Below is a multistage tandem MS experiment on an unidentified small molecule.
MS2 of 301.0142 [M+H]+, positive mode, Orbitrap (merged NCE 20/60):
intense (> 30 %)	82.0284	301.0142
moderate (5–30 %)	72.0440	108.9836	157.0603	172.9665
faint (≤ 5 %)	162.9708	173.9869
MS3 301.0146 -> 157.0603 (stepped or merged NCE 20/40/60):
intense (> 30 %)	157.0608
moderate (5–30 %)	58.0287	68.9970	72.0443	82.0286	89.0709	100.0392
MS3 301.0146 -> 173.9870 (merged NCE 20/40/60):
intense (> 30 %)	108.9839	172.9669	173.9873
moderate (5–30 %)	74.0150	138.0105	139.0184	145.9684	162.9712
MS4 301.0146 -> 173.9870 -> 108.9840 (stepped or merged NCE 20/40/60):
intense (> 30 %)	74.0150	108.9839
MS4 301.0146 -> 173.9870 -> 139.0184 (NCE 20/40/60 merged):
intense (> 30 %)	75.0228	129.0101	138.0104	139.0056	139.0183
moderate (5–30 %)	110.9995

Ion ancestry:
C12H11Cl2N2O3+ -(C6H2Cl2)-> C6H9N2O3+
{"formula": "C12H10Cl2N2O3", "smiles": "Cn1c(Oc2ccc(Cl)c(Cl)c2)cc(=O)n(C)c1=O"}
